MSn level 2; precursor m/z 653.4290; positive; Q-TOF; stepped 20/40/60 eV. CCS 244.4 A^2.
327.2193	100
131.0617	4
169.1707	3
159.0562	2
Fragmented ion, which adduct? [2M+H]+
What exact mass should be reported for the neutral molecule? 326.2107
Formula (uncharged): C19H26N4O
Top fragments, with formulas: 327.2193 C19H27N4O+, 131.0617 C8H7N2+
Double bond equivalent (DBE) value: 9
Propose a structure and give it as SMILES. O=C(Cc1cnn2ccccc12)N1CCCC(C2CCNCC2)C1
